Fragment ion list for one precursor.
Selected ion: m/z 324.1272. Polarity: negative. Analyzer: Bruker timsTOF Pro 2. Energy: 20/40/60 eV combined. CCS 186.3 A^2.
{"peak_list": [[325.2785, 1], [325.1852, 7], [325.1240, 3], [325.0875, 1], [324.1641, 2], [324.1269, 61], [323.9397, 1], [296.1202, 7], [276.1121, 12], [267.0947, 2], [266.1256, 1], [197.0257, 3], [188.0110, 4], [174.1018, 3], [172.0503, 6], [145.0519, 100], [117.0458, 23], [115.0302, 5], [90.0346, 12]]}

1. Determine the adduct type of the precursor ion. [M-H]-
2. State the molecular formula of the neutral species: C17H16FN5O
3. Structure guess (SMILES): C(NC(=O)c1cncc(-n2ccnn2)c1)C(C)c1ccc(F)cc1
